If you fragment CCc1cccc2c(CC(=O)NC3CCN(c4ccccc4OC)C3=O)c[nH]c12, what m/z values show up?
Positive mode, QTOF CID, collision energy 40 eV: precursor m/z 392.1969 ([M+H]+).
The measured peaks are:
        mz    rel_int      label
   121.052          3    C7H7NO+
   136.076         63   C8H10NO+
   143.073          3    C10H9N+
   158.097        100   C11H12N+
   186.092          5  C12H12NO+
   207.113          7 C11H15N2O2+
CCS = 198.7
